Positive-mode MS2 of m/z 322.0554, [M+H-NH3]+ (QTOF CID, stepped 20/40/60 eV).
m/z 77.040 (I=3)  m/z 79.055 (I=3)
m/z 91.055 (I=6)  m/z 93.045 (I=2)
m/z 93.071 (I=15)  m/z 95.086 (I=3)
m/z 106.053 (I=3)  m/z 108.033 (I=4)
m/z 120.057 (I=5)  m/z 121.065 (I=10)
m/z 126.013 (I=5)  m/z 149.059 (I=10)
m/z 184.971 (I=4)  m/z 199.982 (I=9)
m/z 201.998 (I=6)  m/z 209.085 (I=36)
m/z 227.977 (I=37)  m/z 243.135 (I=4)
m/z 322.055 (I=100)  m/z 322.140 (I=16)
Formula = C14H19BrN4O
Smiles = NC1CC2CC(C(=O)N3CCn4ncc(Br)c4C3)CC12
Name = 3-{3-bromo-4H,5H,6H,7H-pyrazolo[1,5-a]pyrazine-5-carbonyl}bicyclo[3.2.0]heptan-6-amine
